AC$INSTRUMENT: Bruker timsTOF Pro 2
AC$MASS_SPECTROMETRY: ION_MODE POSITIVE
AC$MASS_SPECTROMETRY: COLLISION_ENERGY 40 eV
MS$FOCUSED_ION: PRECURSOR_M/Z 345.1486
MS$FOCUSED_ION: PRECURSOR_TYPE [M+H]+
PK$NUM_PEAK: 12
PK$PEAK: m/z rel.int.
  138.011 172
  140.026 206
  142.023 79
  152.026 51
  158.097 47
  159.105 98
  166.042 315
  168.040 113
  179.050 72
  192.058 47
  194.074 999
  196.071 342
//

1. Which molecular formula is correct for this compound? C18H21ClN4O
2. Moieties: amide; aniline nitrogen; benzene ring; piperidine; aryl chloride
3. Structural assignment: Cc1cnc(C(=O)N(C)C2CCN(c3ccc(Cl)cc3)CC2)cn1
4. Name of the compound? N-[1-(4-chlorophenyl)piperidin-4-yl]-N,5-dimethylpyrazine-2-carboxamide
